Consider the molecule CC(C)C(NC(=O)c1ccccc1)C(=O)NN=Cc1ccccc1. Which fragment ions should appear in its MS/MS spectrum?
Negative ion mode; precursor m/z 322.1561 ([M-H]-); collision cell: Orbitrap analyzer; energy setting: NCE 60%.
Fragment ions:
peaks:
  91.0547: 100
  119.0608: 94
  117.0452: 28
  41.9980: 21
  116.0500: 17
  89.0391: 8
  202.0865: 5
  120.0448: 4
  158.0967: 4
  131.0371: 3
  65.0391: 2
